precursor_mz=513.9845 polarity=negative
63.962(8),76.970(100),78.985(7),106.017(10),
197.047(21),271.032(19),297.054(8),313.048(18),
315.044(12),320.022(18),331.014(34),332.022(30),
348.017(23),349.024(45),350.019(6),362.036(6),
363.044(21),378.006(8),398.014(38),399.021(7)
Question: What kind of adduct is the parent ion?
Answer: [M-H]-
Question: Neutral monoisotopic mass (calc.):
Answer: 514.9921
Question: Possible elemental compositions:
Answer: C20H13Cl2F2N3O5S (-0.6 ppm), C23H10N5O4PS2 (+1.2 ppm), C20H9N3O12S (+2.1 ppm); 264 CHNOPSFCl formulas within 5 ppm
Question: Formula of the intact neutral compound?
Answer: C20H13Cl2F2N3O5S
Question: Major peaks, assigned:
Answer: 399.021 C19H12ClN2O4S-; 76.970 CHO2S-; 63.962 O2S-
Question: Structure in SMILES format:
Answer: CS(=O)(=O)Nc1ccc2oc3c(OC(F)F)ccc(C(=O)Nc4c(Cl)cncc4Cl)c3c2c1
Question: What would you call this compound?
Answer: Oglemilast
Question: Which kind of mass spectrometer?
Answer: Orbitrap ID-X
Question: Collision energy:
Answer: NCE 60%
